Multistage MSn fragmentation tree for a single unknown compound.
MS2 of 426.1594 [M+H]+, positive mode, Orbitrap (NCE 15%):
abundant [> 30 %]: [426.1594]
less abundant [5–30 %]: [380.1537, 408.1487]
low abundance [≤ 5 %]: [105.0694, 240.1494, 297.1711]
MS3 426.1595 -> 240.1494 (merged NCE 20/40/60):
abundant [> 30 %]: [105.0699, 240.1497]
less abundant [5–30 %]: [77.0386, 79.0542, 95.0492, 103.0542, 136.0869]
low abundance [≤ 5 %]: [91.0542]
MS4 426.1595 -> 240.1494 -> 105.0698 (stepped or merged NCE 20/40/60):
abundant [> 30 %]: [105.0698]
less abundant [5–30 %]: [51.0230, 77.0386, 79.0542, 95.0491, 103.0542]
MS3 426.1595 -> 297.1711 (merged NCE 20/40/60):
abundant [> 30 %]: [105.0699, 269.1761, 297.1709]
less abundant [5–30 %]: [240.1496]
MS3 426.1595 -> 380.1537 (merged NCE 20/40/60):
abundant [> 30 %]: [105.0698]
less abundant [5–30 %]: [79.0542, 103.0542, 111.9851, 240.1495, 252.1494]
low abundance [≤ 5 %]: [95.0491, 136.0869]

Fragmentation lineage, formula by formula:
C21H24N5O3S+ -(C6H6N2O3S)-> C15H18N3+ -(C7H9N3)-> C8H9+
C21H24N5O3S+ -(C4H3NO2S)-> C17H21N4O+
C21H24N5O3S+ -(CH2O2)-> C20H22N5OS+
FORMULA: C21H23N5O3S
SMILES: O=C(c1cncs1)N1CCC(Cc2cn(CCc3ccccc3)nn2)(C(=O)O)CC1
